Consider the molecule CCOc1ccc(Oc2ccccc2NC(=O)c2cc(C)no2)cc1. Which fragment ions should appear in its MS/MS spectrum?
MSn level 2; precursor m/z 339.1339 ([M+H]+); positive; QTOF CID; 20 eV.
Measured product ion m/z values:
339.134: 317 "C19H19N2O4+"
321.124: 213 "C19H17N2O3+"
311.138: 22 "C18H19N2O3+"
311.102: 31 "C17H15N2O4+"
240.101: 28 "C15H14NO2+"
229.110: 25 "C14H15NO2+"
217.062: 1000 "C11H9N2O3+"
137.060: 129 "C8H9O2+"
110.025: 91 "C5H4NO2+"
109.029: 131 "C6H5O2+"
84.045: 51 "C4H6NO+"
82.029: 82 "C4H4NO+"
Collision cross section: 185.6
